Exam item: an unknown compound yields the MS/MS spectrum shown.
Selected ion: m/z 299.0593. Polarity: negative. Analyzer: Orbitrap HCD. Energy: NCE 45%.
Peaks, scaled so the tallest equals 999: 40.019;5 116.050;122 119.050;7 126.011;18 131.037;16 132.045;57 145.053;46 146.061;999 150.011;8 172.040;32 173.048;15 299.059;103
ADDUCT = [M-H]-
PRECURSOR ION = C16H12ClN2O2-
FORMULA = C16H13ClN2O2
RDBE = 11
SMILES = Cc1cccc2c(CC(=O)Nc3ccc(Cl)cc3)noc12
NAME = N-(4-chlorophenyl)-2-(7-methyl-1,2-benzisoxazol-3-yl)acetamide
